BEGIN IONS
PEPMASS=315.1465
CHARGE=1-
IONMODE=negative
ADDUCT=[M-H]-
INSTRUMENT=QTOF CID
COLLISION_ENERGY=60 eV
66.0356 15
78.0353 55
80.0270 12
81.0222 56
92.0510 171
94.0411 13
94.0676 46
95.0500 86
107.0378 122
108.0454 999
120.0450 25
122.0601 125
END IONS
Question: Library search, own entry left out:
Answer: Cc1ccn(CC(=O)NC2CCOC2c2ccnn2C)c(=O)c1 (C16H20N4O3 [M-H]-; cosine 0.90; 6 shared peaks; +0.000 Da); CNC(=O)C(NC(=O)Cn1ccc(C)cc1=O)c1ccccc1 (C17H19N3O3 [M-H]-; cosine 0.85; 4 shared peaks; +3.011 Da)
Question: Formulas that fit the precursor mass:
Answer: C16H20N4O3 (+0.7 ppm), C12H25FO8 (+1.4 ppm), C15H25ClN2O3 (-5.0 ppm); 38 CHNOPSFCl formulas within 10 ppm
Question: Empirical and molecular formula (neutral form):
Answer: C16H20N4O3
Question: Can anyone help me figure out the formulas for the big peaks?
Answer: 122.0601 C7H8NO-; 108.0454 C6H6NO-; 94.0676 C6H8N-; 92.0510 C6H6N-; 78.0353 C5H4N-
Question: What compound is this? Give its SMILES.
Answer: Cc1cccn(CC(=O)NC2CCOC2c2ccnn2C)c1=O
Question: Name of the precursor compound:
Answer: N-[(2S,3S)-2-(1-methyl-1H-pyrazol-5-yl)oxolan-3-yl]-2-(3-methyl-2-oxo-1,2-dihydropyridin-1-yl)acetamide
